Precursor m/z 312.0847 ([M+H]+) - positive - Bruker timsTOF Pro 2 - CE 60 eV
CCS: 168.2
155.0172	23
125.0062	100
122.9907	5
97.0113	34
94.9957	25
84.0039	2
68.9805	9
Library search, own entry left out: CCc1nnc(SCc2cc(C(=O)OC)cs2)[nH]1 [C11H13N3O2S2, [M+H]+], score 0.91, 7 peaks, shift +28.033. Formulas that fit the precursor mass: C13H17N3O2S2 (+3.9 ppm), C18H11F2NO2 (+5.3 ppm), C8H9F4N7O2 (+6.6 ppm); 61 CHNOPSFCl formulas within 10 ppm. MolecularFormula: C13H17N3O2S2. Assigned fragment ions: 125.0062 C6H5OS+; 97.0113 C5H5S+; 94.9957 C5H3S+. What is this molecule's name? methyl 5-{[(5-tert-butyl-4H-1,2,4-triazol-3-yl)sulfanyl]methyl}thiophene-3-carboxylate. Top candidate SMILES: COC(=O)c1csc(CSc2nnc(C(C)(C)C)[nH]2)c1.
